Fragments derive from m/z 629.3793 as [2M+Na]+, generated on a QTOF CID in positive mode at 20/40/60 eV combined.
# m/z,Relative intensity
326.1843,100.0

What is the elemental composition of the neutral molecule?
C17H25N3O2
Precursor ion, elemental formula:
C34H50N6NaO4+
